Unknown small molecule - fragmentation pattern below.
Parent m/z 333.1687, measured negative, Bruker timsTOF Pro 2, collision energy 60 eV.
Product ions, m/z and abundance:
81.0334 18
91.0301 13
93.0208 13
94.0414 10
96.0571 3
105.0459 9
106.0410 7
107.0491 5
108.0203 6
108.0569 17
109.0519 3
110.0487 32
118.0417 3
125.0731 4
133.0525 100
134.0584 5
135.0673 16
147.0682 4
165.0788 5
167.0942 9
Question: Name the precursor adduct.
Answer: [M-H]-
Question: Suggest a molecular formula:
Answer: C15H22N6O3
Question: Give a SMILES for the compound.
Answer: COC1CC(c2ncn[nH]2)N(C(=O)COc2c(C)nn(C)c2C)C1
